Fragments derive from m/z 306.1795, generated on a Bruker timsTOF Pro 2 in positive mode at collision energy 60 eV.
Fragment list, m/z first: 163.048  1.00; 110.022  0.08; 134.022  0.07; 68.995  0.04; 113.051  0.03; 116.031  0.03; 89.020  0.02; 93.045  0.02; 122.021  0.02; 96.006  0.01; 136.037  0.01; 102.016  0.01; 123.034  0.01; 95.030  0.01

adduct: [M+H]+
formula: C14H22F3N3O
smiles: Cn1cc(CNC2CC(C)(C)OC2(C)C)c(C(F)(F)F)n1
name: 2,2,5,5-tetramethyl-N-{[1-methyl-3-(trifluoromethyl)-1H-pyrazol-4-yl]methyl}oxolan-3-amine
